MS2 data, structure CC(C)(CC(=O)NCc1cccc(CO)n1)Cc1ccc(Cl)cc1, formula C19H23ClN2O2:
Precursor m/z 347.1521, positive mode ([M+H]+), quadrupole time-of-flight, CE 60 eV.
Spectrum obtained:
77.038 12 <C6H5+>; 79.054 10 <C6H7+>; 80.049 7 <C5H6N+>; 89.039 7 <C7H5+>; 92.049 5 <C6H6N+>; 93.057 9 <C6H7N+>; 94.065 7 <C6H8N+>; 103.054 6; 121.076 11 <C7H9N2+>; 122.060 7 <C7H8NO+>; 125.016 100 <C7H6Cl+>; 139.031 7; 141.070 7; 156.093 11 <C12H12+>
Ion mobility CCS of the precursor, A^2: 175.6
